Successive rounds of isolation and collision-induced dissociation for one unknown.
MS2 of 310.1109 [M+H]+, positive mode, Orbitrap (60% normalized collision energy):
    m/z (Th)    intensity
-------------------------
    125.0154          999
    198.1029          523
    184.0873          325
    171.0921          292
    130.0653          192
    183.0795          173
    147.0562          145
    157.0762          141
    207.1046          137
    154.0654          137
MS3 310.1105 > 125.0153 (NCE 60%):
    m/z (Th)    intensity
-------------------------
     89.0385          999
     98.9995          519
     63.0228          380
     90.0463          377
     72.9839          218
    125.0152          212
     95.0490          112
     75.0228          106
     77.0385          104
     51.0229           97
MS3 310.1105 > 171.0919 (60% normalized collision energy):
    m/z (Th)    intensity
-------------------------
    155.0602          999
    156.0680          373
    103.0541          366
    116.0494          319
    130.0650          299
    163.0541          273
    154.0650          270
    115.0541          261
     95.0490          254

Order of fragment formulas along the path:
C18H17ClN3+ -(C11H11N3)-> C7H6Cl+
C18H17ClN3+ -(C7H6ClN)-> C11H11N2+
FORMULA	C18H16ClN3
SMILES	Cc1cc2n(n1)C(c1ccc(Cl)cc1)Nc1c(C)cccc1-2
